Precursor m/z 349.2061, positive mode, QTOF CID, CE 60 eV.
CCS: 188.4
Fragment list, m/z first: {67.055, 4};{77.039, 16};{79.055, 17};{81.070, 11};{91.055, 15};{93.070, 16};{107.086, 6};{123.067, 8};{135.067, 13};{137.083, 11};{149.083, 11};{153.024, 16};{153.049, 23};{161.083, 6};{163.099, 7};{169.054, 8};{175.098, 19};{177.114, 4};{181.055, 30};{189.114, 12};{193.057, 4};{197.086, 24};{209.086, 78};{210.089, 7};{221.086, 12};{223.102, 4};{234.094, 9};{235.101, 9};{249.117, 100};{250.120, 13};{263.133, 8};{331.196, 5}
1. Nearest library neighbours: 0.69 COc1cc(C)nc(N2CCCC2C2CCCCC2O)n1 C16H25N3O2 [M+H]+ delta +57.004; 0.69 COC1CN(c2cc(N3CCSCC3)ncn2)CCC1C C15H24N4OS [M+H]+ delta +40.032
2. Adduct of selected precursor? [M+H]+
3. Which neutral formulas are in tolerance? C18H28N4OS (+1.3 ppm), C15H29FN4O2S (-2.0 ppm), C16H33N2O2PS (-3.5 ppm), C15H26F2N4O3 (+4.4 ppm); 31 CHNOPSFCl formulas within 10 ppm
4. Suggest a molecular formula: C18H28N4OS
5. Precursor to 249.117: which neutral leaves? C6H12O
6. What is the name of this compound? 2-{1-[6-(thiomorpholin-4-yl)pyrimidin-4-yl]pyrrolidin-2-yl}cyclohexan-1-ol
7. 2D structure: OC1CCCCC1C1CCCN1c1cc(N2CCSCC2)ncn1
